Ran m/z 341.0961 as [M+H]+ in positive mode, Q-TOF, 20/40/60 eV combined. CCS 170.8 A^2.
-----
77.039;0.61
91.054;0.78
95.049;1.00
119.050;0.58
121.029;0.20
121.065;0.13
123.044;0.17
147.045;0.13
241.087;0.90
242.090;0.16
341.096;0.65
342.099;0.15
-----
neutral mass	340.0882
formula	C18H16N2O3S
fragments	241.087 C15H13O3+, 147.045 C9H7O2+, 123.044 C7H7O2+, 121.029 C7H5O2+, 119.050 C8H7O+, 95.049 C6H7O+, 91.054 C7H7+, 77.039 C6H5+
smiles	O=C(Nc1nccs1)c1ccccc1OCCOc1ccccc1
